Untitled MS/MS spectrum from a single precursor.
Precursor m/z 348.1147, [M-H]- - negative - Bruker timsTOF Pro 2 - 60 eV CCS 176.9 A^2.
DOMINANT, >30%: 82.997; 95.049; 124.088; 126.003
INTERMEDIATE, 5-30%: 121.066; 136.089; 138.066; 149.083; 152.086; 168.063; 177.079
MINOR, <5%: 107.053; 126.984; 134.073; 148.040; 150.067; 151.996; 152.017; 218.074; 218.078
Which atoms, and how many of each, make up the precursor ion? C15H18N5O3S-
Formula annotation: C15H19N5O3S
Which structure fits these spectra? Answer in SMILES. CCCc1n[nH]c(C2CN(C(=O)c3cc(C(N)=O)cs3)CCO2)n1
